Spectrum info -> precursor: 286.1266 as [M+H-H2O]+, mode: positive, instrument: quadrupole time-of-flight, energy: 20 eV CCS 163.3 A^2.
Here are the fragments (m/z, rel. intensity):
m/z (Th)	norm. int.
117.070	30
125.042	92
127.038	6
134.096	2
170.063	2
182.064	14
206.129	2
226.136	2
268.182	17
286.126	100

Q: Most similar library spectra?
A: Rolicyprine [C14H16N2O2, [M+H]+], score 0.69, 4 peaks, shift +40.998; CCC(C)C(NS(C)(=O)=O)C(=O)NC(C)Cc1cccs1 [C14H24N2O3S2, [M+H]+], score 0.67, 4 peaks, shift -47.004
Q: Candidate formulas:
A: C17H21NO2S (+1.9 ppm), C7H22FN7OS2 (-4.1 ppm), C14H20ClF2N3 (-4.9 ppm), C12H21F4NOS (+6.2 ppm); 31 CHNOPSFCl formulas within 10 ppm
Q: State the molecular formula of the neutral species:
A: C17H21NO2S
Q: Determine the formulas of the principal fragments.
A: 182.064 C9H12NOS+, 125.042 C7H9S+, 117.070 C9H9+
Q: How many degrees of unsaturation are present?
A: 8
Q: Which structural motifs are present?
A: amide, alcohol, benzene ring, thiophene
Q: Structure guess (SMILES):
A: CC(C)(C(=O)NCC(O)Cc1ccccc1)c1cccs1
